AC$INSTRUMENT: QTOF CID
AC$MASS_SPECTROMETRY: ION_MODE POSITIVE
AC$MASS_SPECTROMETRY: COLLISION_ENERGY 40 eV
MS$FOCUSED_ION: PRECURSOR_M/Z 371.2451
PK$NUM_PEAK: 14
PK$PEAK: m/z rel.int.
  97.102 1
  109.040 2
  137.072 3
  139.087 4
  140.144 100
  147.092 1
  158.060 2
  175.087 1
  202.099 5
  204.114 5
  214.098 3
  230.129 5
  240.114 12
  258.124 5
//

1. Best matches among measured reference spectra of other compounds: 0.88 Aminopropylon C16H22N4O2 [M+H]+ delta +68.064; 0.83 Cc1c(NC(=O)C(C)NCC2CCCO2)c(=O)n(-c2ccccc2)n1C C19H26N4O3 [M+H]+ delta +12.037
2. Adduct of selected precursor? [M+H]+
3. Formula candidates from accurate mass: C16H33F3N4S (+0.1 ppm), C21H30N4O2 (+2.6 ppm), C16H36FN2O4P (-5.0 ppm), C18H31F5N2 (-7.9 ppm), C26H30N2 (-8.3 ppm); 36 CHNOPSFCl formulas within 10 ppm
4. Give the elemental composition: C21H30N4O2
5. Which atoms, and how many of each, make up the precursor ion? C21H31N4O2+
6. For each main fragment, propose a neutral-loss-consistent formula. 258.124 C14H16N3O2+; 240.114 C14H14N3O+; 140.144 C9H18N+
7. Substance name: N-(1,5-dimethyl-3-oxo-2-phenyl-2,3-dihydro-1H-pyrazol-4-yl)-2-(3,5-dimethylpiperidin-1-yl)propanamide
8. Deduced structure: Cc1c(NC(=O)C(C)N2CC(C)CC(C)C2)c(=O)n(-c2ccccc2)n1C
